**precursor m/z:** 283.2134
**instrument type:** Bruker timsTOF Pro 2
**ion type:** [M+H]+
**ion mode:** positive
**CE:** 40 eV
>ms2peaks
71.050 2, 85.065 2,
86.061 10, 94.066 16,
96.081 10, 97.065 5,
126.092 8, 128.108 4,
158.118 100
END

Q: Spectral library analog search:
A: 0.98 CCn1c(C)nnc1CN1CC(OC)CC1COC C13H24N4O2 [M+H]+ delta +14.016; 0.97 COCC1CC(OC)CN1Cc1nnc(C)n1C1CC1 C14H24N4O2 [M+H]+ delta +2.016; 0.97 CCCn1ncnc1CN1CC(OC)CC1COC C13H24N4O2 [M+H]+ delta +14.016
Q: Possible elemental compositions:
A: C14H26N4O2 (+1.9 ppm), C11H27FN4O3 (-2.1 ppm), C9H27ClN8 (+5.0 ppm)
Q: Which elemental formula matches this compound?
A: C14H26N4O2
Q: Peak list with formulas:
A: 158.118 C8H16NO2+, 96.081 C6H10N+, 94.066 C6H8N+
Q: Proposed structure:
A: COC1CC(COC)N(Cc2nnc(C)n2CCC)C1
